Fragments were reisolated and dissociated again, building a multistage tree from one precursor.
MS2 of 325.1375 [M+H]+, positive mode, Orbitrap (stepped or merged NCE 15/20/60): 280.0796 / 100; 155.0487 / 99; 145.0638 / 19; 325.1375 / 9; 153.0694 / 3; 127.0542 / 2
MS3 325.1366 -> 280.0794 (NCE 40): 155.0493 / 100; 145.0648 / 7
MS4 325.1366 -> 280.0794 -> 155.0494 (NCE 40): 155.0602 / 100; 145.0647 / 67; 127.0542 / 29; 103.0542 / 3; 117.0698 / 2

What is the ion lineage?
C19H21N2OS+ -(C2H7N)-> C17H14NOS+ -(C6H7NS)-> C11H7O+
Formula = C19H20N2OS
Smiles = C(CNC(=O)c1cccc2ccccc12)(c1cccs1)N(C)C
